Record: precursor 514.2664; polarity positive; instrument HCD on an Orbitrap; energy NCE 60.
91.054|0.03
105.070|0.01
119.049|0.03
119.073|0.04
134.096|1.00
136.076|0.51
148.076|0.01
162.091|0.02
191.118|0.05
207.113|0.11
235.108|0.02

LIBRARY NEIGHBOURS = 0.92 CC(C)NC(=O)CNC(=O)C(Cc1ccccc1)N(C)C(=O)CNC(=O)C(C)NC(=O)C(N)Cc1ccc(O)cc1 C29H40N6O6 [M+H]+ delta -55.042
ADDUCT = [M+H]+
FORMULA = C26H35N5O6
PRECURSOR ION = C26H36N5O6+
DIAGNOSTIC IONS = 136.076 = tyrosine immonium, 91.054 = benzyl/tropylium
CLASS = Organic acids and derivatives > Carboxylic acids and derivatives > Amino acids, peptides, and analogues
NAME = DAMGO
SMILES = CC(NC(=O)C(N)Cc1ccc(O)cc1)C(=O)NCC(=O)N(C)C(Cc1ccccc1)C(=O)NCCO
